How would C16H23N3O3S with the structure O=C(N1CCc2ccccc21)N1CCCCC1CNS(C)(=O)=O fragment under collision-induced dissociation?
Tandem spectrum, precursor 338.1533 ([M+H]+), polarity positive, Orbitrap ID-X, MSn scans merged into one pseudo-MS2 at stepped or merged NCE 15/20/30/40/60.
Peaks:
338.1538 54 C16H24N3O3S+
219.0801 374 C8H15N2O3S+
146.0603 329 C9H8NO+
141.1023 404 C7H13N2O+
140.0945 78 C7H12N2O+
139.0866 83 C7H11N2O+
128.0497 176 C9H6N+
120.0807 999 C8H10N+
118.0654 68 C8H8N+
103.0542 155 C8H7+
96.0808 66 C6H10N+
95.0491 210 C6H7O+
93.0573 97 C6H7N+
91.0542 40 C7H7+
77.0385 91 C6H5+
51.0229 45 C4H3+
